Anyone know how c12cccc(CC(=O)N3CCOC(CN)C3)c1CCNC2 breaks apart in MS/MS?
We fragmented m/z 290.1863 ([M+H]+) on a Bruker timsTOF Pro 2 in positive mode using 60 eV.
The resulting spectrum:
mz=91.055 | ab=61 | ion=C7H7+; mz=115.055 | ab=89 | ion=C9H7+; mz=117.070 | ab=100 | ion=C9H9+
mz=127.055 | ab=24 | ion=C10H7+; mz=128.063 | ab=67 | ion=C10H8+; mz=129.070 | ab=49 | ion=C10H9+
mz=130.067 | ab=14 | ion=C9H8N+; mz=131.073 | ab=15 | ion=C9H9N+
CCS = 161.9
